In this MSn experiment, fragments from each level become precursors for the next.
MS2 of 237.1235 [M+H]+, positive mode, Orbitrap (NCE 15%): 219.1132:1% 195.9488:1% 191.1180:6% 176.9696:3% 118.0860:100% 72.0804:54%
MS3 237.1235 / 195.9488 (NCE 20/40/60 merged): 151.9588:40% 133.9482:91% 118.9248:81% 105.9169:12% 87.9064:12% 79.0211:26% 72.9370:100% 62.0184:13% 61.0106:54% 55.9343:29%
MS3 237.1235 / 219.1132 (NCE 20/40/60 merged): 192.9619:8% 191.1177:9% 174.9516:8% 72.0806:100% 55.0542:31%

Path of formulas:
C12H17N2O3+, minus H2O gives C12H15N2O2+
Q: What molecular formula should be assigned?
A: C12H16N2O3
Q: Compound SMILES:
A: CC(C)C(NC(=O)Nc1ccccc1)C(=O)O
